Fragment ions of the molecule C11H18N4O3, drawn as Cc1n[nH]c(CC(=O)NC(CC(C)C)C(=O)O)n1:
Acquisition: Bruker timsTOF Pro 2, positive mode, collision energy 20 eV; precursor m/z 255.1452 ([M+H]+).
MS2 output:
86.0973  23
96.0563  16
124.0512  35
132.1027  4
142.0618  5
191.1299  4
209.1405  100
255.1458  12
Ion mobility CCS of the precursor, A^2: 164.9
